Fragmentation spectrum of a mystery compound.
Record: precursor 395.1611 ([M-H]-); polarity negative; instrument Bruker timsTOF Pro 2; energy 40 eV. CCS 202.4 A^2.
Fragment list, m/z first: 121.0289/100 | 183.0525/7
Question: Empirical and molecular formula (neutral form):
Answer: C22H24N2O5
Question: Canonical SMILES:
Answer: CCOc1ccccc1N1CC(C(=O)N2CCOc3cc(O)ccc3C2)CC1=O
Question: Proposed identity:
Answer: 1-(2-ethoxyphenyl)-4-(8-hydroxy-2,3,4,5-tetrahydro-1,4-benzoxazepine-4-carbonyl)pyrrolidin-2-one
